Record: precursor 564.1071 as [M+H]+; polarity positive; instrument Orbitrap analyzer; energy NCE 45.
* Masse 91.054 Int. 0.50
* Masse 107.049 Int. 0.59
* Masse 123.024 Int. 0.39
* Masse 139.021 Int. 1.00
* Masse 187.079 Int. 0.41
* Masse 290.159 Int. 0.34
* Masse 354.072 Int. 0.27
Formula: C25H20F7NO4S
Fragments: 139.021 C7H7OS+; 91.054 C7H7+
Class: Benzenoids > Benzene and substituted derivatives > Biphenyls and derivatives
Groups: amide; sulfone; alcohol; benzene ring; trifluoromethyl; aryl fluoride
Smiles: CCS(=O)(=O)c1ccc(CC(=O)Nc2ccc(-c3ccc(C(O)(C(F)(F)F)C(F)(F)F)cc3F)cc2)cc1
